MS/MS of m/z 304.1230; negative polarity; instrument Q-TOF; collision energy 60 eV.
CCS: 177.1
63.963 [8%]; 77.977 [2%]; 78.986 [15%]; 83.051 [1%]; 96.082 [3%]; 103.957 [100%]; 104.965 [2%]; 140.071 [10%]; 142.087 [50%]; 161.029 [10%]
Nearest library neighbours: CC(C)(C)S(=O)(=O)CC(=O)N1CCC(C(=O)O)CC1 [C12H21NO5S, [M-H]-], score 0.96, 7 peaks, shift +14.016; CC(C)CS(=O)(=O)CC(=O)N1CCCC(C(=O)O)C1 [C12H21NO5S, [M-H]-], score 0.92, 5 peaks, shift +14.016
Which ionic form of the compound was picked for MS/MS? [M-H]-
What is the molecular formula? C13H23NO5S
Fragment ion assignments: 142.087 C7H12NO2-, 103.957 C2O3S-, 78.986 CH3O2S-
Elucidated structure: CC(C)(C)S(=O)(=O)CC(=O)N1CCC(CC(=O)O)CC1
